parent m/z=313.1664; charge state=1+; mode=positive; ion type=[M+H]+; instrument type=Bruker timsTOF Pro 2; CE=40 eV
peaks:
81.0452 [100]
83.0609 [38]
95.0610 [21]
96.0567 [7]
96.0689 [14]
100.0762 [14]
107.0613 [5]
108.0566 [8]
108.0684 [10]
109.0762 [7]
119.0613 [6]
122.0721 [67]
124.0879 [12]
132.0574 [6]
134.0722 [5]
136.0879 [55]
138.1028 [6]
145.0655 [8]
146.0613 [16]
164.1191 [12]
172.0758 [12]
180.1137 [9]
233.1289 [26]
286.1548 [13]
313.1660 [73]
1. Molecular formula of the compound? C17H20N4O2
2. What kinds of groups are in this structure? alcohol; tertiary amine; nitrile; benzene ring; imidazole
3. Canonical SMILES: N#CCc1ccc(OCC(O)CN2CCn3cncc3C2)cc1
